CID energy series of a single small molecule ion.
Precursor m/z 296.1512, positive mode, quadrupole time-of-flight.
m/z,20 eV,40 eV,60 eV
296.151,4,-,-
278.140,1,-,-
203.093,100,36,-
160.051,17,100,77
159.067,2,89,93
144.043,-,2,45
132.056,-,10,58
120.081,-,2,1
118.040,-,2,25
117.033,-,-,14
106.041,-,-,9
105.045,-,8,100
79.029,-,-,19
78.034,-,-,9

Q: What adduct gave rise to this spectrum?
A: [M+H]+
Q: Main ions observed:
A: 203.093 C10H11N4O+, 160.051 C8H6N3O+, 159.067 C8H7N4+, 144.043 C9H6NO+, 132.056 C7H6N3+, 118.040 C6H4N3+
Q: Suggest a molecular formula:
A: C16H17N5O
Q: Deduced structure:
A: c1ccccc1NCCNC(=O)c1c(C)nn2cccnc12
